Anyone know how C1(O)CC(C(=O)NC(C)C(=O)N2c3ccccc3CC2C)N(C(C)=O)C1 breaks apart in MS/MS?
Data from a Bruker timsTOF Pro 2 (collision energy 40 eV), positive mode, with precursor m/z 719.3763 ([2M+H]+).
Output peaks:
≤ 5 %: [86.0580]
5–30 %: [128.0734,360.1931 [C19H26N3O4+]]
> 30 %: [134.0964 [C9H12N+],156.0658 [C7H10NO3+],199.1080 [C9H15N2O3+],227.1020 [C10H15N2O4+]]
